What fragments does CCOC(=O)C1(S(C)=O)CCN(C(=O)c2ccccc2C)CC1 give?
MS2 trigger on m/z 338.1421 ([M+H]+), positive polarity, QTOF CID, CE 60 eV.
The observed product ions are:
  91.0544 1.00 [C7H7+]
  110.0598 0.04
  119.0494 0.63 [C8H7O+]
  160.0764 0.06 [C10H10NO+]
  200.1085 0.04 [C13H14NO+]
  202.1220 0.04 [C13H16NO+]
